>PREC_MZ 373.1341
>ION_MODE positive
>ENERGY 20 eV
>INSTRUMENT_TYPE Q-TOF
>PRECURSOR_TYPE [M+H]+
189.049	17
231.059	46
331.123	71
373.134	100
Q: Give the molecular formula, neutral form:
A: C18H20N4O3S
Q: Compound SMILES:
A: CC(=O)N(c1ccccc1)c1nc(Cn2c(C(C)(C)C)noc2=O)cs1
